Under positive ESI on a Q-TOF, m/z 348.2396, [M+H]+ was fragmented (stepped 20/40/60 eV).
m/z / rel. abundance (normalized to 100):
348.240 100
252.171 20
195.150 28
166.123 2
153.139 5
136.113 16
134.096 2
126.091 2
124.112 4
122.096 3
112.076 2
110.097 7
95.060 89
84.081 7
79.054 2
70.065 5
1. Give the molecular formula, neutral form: C18H29N5O2
2. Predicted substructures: amide; tertiary amine; pyrrolidine; pyrazole
3. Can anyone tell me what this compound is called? 2-{1'-acetyl-[2,2'-bipyrrolidin]-1-yl}-N-methyl-N-[(1-methyl-1H-pyrazol-4-yl)methyl]acetamide
4. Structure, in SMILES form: CC(=O)N1CCCC1C1CCCN1CC(=O)N(C)Cc1cnn(C)c1
